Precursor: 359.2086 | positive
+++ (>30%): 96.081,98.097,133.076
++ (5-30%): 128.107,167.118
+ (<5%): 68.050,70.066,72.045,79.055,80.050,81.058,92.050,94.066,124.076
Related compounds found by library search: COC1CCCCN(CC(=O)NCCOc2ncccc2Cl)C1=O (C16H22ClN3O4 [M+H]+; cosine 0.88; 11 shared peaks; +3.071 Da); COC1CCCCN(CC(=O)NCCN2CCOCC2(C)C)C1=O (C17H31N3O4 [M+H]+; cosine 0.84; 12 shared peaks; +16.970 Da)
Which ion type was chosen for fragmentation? [M+H]+
Formulas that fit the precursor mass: C16H33ClF2N2S (-2.2 ppm), C19H26N4O3 (+2.3 ppm), C10H31N8O2PS (-4.2 ppm); 44 CHNOPSFCl formulas within 10 ppm
Neutral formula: C19H26N4O3
Fragmentation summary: 133.076 C8H9N2+, 98.097 C6H12N+, 96.081 C6H10N+
Proposed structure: COC1CCCCN(CC(=O)NCCn2c(C)nc3ccccc32)C1=O
Which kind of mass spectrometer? Bruker timsTOF Pro 2
Which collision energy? 60 eV
Collision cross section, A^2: 174.4
